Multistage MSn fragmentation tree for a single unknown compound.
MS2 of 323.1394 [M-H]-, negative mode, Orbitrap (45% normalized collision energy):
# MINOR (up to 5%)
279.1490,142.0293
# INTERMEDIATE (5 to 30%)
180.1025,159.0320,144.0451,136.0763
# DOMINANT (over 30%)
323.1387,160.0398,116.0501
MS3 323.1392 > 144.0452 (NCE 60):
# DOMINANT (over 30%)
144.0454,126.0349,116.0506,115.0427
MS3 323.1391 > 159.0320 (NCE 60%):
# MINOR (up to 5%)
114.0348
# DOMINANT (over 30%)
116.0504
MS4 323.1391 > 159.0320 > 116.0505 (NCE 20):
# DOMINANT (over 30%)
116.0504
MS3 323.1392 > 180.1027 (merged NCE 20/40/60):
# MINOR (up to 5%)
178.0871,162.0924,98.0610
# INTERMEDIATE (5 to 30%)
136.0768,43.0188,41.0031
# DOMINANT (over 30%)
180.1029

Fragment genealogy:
C19H19N2O3- -(C10H13NO2)-> C9H6NO-
C19H19N2O3- -(C10H14NO)-> C9H5NO2-
C19H19N2O3- -(C9H5NO)-> C10H14NO2-
Give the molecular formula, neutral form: C19H20N2O3
Record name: dolasetron
Candidate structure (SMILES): O=C(OC1CC2CC3CC(C1)N2CC3=O)c1c[nH]c2ccccc12
